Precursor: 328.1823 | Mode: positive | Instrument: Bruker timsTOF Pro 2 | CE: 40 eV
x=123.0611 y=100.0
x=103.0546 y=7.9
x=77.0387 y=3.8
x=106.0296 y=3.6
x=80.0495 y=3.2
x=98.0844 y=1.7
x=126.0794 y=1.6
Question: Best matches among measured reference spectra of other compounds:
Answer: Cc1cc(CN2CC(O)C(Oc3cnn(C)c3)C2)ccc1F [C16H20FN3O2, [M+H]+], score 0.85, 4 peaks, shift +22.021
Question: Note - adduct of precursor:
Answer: [M+H]+
Question: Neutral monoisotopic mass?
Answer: 327.1747
Question: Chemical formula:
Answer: C19H22FN3O
Question: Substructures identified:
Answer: amide; tertiary amine; benzene ring; pyridine; aryl fluoride
Question: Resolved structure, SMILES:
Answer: C(c1cc(F)ccc1C)N1CCCN(C(=O)c2ccncc2)CC1
